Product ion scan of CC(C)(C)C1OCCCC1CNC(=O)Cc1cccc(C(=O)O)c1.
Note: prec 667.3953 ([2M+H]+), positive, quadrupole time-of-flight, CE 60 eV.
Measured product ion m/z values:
FAINT	192.0660 [C10H10NO3+]	260.1276 [C15H18NO3+]
MODERATE	71.0493 [C4H7O+]	81.0704 [C6H9+]	85.0657 [C5H9O+]	95.0861 [C7H11+]	99.0808 [C6H11O+]	135.0453 [C8H7O2+]	137.1333 [C10H17+]	154.1595 [C10H20N+]	172.1699 [C10H22NO+]	316.1920 [C19H26NO3+]	334.2010 [C19H28NO4+]
INTENSE	155.1437 [C10H19O+]	162.0561 [C9H8NO2+]	180.0664 [C9H10NO3+]
Collision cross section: 263.0
